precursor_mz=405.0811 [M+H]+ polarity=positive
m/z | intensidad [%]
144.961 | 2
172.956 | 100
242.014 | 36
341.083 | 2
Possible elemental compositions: C18H17ClF4N2S (+0.3 ppm), C13H17N4O9P (+1.3 ppm), C17H22Cl2N2O3S (+2.5 ppm), C24H15F2O2P (-9.8 ppm); 240 CHNOPSFCl formulas within 10 ppm. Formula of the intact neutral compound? C17H22Cl2N2O3S. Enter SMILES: c1(Cl)cc(Cl)cc(C(=O)N2CCCC2C(=O)NC(C)CCS(C)=O)c1. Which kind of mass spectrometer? Bruker timsTOF Pro 2. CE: 40 eV. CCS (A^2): 192.8.
